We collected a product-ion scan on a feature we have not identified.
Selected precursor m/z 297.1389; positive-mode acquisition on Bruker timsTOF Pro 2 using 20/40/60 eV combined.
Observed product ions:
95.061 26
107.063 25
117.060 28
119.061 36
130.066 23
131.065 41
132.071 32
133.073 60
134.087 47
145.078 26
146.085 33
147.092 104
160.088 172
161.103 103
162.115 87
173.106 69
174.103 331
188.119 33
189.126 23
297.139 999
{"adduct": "[M+H]+", "formula": "C13H20N4O2S", "smiles": "CN(C)S(=O)(=O)N1C2C=C(c3ccnn3C)CC1CC2"}
